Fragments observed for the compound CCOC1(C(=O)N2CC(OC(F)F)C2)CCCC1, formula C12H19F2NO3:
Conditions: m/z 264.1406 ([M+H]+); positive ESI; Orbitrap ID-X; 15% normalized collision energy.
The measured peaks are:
(218.099 100) [C10H14F2NO2+]
(113.096 55) [C7H13O+]
(264.140 20) [C12H20F2NO3+]
(150.036 11) [C5H6F2NO2+]
(85.065 5) [C5H9O+]
(102.035 4) [C4H5FNO+]
(124.057 4) [C4H8F2NO+]
(95.049 2) [C6H7O+]
(56.013 2) [C2H2NO+]
